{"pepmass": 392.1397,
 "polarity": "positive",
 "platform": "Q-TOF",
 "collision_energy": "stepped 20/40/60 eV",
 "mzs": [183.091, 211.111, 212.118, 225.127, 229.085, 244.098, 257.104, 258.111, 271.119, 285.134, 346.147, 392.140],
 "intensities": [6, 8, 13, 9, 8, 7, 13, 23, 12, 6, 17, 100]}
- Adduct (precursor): [M+H]+
- Best-fit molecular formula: C17H21N5O4S
- Predicted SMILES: CCc1cc(N2CCN(S(C)(=O)=O)CC2)nc(-c2ccc([N+](=O)[O-])cc2)n1
- Which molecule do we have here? 4-ethyl-6-(4-methanesulfonylpiperazin-1-yl)-2-(4-nitrophenyl)pyrimidine
